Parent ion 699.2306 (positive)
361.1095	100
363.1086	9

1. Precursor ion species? [2M+Na]+
2. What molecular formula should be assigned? C18H18N4OS
3. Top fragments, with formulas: 361.1095 C18H18N4NaOS+
4. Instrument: Bruker timsTOF Pro 2
5. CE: 20/40/60 eV combined
6. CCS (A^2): 256.2
